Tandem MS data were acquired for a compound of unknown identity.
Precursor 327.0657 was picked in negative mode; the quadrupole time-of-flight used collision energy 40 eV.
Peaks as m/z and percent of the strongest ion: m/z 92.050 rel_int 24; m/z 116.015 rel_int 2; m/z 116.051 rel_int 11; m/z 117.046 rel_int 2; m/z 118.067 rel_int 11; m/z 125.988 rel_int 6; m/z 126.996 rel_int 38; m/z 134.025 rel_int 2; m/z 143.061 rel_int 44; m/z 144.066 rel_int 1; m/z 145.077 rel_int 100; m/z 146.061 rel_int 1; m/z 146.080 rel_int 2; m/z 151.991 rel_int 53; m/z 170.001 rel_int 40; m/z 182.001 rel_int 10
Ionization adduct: [M-H]-. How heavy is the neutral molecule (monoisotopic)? 328.0727. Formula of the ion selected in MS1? C16H12ClN4O2-. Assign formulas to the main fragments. 182.001 C8H5ClNO2-; 170.001 C7H5ClNO2-; 151.991 C7H3ClNO-; 143.061 C9H7N2-; 126.996 C6H4ClO-; 116.051 C8H6N-; 92.050 C6H6N-. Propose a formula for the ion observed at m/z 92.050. C6H6N-. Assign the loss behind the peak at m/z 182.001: C8H7N3. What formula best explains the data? C16H13ClN4O2. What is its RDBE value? 12. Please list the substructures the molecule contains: amide, phenol, benzene ring, aryl chloride. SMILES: O=C(NCc1cn(-c2ccccc2)nn1)c1ccc(O)c(Cl)c1.
